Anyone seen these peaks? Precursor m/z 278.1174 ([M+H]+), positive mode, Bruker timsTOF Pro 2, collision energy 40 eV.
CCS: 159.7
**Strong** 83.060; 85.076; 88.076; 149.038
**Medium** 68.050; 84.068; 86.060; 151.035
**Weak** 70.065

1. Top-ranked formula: C10H19N3O4S
2. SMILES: CC(=O)N1CCN(S(=O)(=O)N2CCOCC2)CC1
